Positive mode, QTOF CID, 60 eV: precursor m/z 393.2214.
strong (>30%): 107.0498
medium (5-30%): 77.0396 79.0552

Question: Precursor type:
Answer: [M+H]+
Question: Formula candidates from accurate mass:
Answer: C21H32N2O3S (+1.9 ppm), C26H29FO2 (-2.6 ppm), C20H37ClO3S (-2.7 ppm); 61 CHNOPSFCl formulas within 10 ppm
Question: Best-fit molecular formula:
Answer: C21H32N2O3S
Question: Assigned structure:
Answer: O=S1(=O)CCN(C2CCN(Cc3ccccc3OC3CCCC3)CC2)CC1
